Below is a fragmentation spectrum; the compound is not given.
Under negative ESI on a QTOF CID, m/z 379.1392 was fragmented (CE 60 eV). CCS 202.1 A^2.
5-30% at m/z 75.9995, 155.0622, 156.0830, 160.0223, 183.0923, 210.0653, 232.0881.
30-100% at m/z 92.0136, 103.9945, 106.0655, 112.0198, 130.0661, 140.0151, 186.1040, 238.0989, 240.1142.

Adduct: [M-H]-
Formula: C18H19F3N4O2
Groups: amide; lactam; benzene ring; pyrazole; trifluoromethyl
Smiles: Cc1ccc(-n2nc(C)cc2NC(=O)C2CC(=O)N(CC(F)(F)F)C2)cc1
